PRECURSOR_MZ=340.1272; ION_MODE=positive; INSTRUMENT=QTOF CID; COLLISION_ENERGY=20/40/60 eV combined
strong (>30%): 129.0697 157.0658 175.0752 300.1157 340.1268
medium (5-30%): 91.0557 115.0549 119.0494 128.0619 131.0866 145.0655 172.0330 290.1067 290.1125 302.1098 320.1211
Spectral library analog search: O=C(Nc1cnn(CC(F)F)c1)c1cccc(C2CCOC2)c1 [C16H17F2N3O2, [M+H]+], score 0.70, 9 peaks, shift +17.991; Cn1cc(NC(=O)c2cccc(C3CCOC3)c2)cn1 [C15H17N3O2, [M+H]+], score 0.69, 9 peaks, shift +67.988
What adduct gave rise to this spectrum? [M+H]+
Enter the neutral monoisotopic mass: 339.1195
Best-fit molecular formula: C16H16F3N3O2
Which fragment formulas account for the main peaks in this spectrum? 320.1211 C16H16F2N3O2+; 300.1157 C16H15FN3O2+; 175.0752 C11H11O2+; 129.0697 C10H9+; 119.0494 C8H7O+
What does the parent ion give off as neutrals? FH (hydrogen fluoride) to 320.1211
Functional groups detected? amide; benzene ring; pyrazole; trifluoromethyl
Assigned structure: Cn1ncc(NC(=O)c2cccc(C3CCOC3)c2)c1C(F)(F)F
Name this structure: N-[1-methyl-5-(trifluoromethyl)-1H-pyrazol-4-yl]-3-(oxolan-3-yl)benzamide
